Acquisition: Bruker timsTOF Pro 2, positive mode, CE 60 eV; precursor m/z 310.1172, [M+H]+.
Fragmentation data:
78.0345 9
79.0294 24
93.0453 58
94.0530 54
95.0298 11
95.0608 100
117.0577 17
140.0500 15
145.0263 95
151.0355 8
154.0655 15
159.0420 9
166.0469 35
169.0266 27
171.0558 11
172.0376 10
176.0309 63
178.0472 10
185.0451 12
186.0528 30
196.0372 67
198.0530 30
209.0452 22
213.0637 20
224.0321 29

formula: C15H14F3N3O
smiles: c1cc(C(F)(F)F)ccc1N(CC)C(=O)c1ccnc(C)n1
name: N-ethyl-2-methyl-N-[4-(trifluoromethyl)phenyl]pyrimidine-4-carboxamide
